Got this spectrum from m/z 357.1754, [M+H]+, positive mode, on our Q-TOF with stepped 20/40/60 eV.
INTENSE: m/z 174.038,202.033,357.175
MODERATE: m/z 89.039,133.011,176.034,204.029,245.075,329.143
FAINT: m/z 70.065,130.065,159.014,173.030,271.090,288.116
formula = C19H24N4OS
fragments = 329.143 C17H21N4OS+, 202.033 C11H8NOS+, 174.038 C10H8NS+
neutral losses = C2H4 (ethylene) to 329.143
smiles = Cc1nc(-c2cccc(C(=O)N3CCN(C4CCNC4)CC3)c2)cs1
